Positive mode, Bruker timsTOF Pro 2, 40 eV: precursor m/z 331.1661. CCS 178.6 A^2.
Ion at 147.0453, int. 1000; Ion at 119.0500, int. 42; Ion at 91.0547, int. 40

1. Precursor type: [M+H]+
2. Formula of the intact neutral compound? C18H22N2O4
3. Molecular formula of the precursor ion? C18H23N2O4+
4. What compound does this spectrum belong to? (3aR,7aR)-2-(2,3-dihydro-1-benzofuran-5-carbonyl)-N-methyl-octahydropyrano[3,4-c]pyrrole-7a-carboxamide
5. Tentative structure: CNC(=O)C12CCOCC1CN(C(=O)c1ccc3c(c1)CCO3)C2
